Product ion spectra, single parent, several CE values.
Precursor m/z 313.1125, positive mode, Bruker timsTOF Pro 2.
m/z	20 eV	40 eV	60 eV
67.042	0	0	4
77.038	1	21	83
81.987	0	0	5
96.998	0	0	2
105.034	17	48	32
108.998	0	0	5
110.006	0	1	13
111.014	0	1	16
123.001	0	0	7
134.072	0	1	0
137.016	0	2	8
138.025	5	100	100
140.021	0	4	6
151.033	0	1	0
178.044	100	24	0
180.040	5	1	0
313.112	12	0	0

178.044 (C8H8N3S+) dominates at low energy and 138.025 (C6H6N2S+) at high energy.
ADDUCT: [M+H]+
FRAGMENTS: 178.044 C8H8N3S+, 138.025 C6H6N2S+, 111.014 C5H5NS+, 110.006 C5H4NS+, 105.034 C7H5O+, 77.038 C6H5+
FORMULA: C16H16N4OS
NAME: N-methyl-N-{[4-(1-methyl-1H-pyrazol-4-yl)-1,3-thiazol-2-yl]methyl}benzamide
SMILES: CN(Cc1nc(-c2cnn(C)c2)cs1)C(=O)c1ccccc1
